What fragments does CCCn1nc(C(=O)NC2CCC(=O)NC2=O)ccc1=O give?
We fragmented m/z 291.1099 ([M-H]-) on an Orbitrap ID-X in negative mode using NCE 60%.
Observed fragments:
tall (30-100%): 41.9981 [CNO-],52.0188 [C3H2N-]. medium (5-30%): 82.0294 [C4H4NO-],116.9953,128.0346. short (0-5%): 97.0405 [C4H5N2O-].
